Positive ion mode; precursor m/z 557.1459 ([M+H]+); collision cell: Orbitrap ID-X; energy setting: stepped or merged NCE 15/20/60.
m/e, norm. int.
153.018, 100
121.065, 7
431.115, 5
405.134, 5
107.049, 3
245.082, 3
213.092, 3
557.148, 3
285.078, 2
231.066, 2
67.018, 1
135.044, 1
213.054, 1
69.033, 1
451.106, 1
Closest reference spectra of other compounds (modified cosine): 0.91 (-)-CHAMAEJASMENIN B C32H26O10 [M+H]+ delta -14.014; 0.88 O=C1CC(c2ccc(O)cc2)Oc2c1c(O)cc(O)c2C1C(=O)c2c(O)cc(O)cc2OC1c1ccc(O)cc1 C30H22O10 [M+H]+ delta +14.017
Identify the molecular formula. C31H24O10
What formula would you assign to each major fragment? 431.115 C25H19O7+; 405.134 C24H21O6+; 245.082 C14H13O4+; 213.092 C14H13O2+; 153.018 C7H5O4+; 121.065 C8H9O+; 107.049 C7H7O+
Assigned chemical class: Biflavonoids and polyflavonoids
Predicted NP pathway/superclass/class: Shikimates and Phenylpropanoids > Flavonoids > Flavanones
SMILES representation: COc1ccc(C2Oc3cc(O)cc(O)c3C(=O)C2C2C(=O)c3c(O)cc(O)cc3OC2c2ccc(O)cc2)cc1
Q: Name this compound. Sikokianin C
